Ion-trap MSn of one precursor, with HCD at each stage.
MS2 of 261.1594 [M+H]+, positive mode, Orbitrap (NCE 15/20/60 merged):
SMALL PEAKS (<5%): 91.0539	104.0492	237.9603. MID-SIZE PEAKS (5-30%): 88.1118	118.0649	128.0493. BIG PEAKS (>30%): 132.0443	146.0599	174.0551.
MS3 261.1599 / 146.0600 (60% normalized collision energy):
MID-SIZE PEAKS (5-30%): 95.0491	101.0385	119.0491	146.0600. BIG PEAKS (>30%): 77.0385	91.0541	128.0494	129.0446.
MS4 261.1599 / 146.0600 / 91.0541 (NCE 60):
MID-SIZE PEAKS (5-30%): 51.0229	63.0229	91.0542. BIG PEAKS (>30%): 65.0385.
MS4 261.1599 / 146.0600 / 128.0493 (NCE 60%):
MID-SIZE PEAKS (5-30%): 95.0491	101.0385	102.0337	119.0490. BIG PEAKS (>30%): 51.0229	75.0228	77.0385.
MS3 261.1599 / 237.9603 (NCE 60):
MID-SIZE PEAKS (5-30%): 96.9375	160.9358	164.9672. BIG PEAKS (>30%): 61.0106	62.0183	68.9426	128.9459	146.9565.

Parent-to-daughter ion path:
C15H21N2O2+, minus C6H13NO gives C9H8NO+, minus C2HNO gives C7H7+
C15H21N2O2+, minus C6H13NO gives C9H8NO+, minus H2O gives C9H6N+
Q: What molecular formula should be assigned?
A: C15H20N2O2
Q: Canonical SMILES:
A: CC(C)CCNC(C(=O)O)c1c[nH]c2ccccc12
